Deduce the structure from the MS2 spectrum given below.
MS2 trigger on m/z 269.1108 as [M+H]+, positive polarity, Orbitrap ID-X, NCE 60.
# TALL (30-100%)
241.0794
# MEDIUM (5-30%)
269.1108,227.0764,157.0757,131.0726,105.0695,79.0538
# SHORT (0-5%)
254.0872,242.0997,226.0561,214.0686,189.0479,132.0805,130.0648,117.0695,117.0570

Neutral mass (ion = [M+H]+): 269.1108 - 1.0073 = 268.1035 Da.
11 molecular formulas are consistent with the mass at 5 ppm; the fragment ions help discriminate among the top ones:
C16H16N2S +0.4 ppm, 100%
C8H12N8O3 +1.1 ppm, 86%
C6H14F2N8S +1.9 ppm, 100%
C13H17FN2OS -3.9 ppm, 96%
Tied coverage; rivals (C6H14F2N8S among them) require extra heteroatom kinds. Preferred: C16H16N2S, +0.4 ppm, RDBE 10.
Formulas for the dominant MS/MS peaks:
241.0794 C14H13N2S+, loss of ethylene (C2H4)
226.0561 C13H10N2S+, loss of C3H7
79.0538 C6H7+, loss of C10H10N2S
Each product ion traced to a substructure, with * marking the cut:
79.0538 *c1ccc(*)cc1
Structure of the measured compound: Pifithrin-Beta, C16H16N2S, Cc1ccc(-c2cn3c4c(sc3n2)CCCC4)cc1.
Which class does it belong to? Organoheterocyclic compounds > Azoles > Imidazoles
